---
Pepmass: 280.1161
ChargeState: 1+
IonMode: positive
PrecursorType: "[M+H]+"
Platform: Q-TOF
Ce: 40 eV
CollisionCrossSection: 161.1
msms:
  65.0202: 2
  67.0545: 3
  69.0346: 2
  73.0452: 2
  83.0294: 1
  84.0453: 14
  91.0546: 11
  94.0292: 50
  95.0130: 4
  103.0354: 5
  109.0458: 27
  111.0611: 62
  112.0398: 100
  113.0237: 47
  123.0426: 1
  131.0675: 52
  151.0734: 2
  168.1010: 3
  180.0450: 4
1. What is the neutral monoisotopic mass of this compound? 279.1082
2. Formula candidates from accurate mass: C12H16F3NO3 (+2.1 ppm), C18H17NS (+2.3 ppm), C15H21NS2 (-9.7 ppm); 19 CHNOPSFCl formulas within 10 ppm
3. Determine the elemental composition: C12H16F3NO3
4. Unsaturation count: 4
5. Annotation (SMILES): OC(=O)C1CC1C(=O)NC1CCCC(C(F)(F)F)C1
